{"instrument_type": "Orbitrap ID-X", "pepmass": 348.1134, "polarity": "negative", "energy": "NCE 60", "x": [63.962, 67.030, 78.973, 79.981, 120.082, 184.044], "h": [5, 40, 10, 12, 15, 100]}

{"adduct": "[M-H]-", "candidate_formulas": "C15H19N5O3S (-0.5 ppm), C15H17ClFN7 (-3.2 ppm), C8H22ClFN7O3P (+3.6 ppm); 39 CHNOPSFCl formulas within 5 ppm", "formula": "C15H19N5O3S", "precursor_ion": "C15H18N5O3S-", "smiles": "Cc1ccc(S(=O)(=O)NCc2nnc3n2CCN(C)C3=O)c(C)c1"}
